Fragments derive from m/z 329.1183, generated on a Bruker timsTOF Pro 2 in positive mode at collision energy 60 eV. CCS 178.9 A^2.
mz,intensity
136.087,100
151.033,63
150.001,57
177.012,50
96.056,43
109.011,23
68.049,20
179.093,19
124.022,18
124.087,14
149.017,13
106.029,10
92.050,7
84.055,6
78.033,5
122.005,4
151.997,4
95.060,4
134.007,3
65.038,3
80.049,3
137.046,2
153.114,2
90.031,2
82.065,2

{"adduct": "[M+H]+", "formula": "C15H16N6OS", "smiles": "Cc1nnc(CNC(=O)Nc2nc3ccccc3s2)n1C1CC1", "name": "1-(1,3-benzothiazol-2-yl)-3-[(4-cyclopropyl-5-methyl-4H-1,2,4-triazol-3-yl)methyl]urea"}
